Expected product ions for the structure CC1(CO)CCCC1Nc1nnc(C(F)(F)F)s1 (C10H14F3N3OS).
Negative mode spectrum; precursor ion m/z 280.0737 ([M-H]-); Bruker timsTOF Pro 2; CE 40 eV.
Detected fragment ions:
[[71.978,7.2], [109.001,100.0], [126.971,7.6], [138.970,14.8], [151.088,7.5], [153.104,34.2], [166.977,11.4], [167.985,19.4]]
CCS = 165.9
